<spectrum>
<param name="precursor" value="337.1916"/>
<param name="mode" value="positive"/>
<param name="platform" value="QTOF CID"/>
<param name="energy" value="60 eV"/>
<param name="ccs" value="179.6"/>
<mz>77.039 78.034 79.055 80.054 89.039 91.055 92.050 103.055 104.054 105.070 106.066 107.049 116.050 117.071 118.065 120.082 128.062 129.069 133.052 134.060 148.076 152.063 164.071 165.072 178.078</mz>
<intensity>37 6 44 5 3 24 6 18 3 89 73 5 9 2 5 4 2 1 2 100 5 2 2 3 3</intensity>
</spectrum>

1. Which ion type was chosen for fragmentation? [M+H]+
2. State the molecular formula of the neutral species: C21H24N2O2
3. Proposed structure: CC(CC(=O)N(Cc1cccc(C(N)=O)c1)C1CC1)c1ccccc1
